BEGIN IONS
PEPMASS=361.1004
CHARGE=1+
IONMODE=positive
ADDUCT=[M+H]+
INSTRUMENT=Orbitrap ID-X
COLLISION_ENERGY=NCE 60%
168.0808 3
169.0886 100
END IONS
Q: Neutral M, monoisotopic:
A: 360.0932
Q: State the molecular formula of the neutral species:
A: C21H16N2O2S
Q: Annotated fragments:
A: 169.0886 C12H11N+
Q: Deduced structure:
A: O=S(=O)(Nc1ccc(-c2ccccc2)cc1)c1cccc2cccnc12
